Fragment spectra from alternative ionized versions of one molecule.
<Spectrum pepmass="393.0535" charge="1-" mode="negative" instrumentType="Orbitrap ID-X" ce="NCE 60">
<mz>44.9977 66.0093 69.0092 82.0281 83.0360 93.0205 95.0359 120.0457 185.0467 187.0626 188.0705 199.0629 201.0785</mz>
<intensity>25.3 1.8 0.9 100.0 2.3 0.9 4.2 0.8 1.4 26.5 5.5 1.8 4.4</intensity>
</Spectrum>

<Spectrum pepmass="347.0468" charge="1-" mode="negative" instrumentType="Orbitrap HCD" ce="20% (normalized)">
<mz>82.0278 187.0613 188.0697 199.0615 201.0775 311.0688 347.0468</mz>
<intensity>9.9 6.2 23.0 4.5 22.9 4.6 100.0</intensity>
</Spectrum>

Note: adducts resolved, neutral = 348.0553 from 393.0535 as [M+HCOO]-; 348.0541 from 347.0468 as [M-H]-.
Question: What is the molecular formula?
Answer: C16H14Cl2N4O
Question: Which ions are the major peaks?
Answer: from the [M+HCOO]- precursor, 201.0785 C10H9N4O-, 187.0626 C9H7N4O-, 95.0359 C3H3N4-, 82.0281 C2H2N4-
Question: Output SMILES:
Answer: Clc1ccc(COc2cccc(CNc3ncn[nH]3)c2)c(Cl)c1
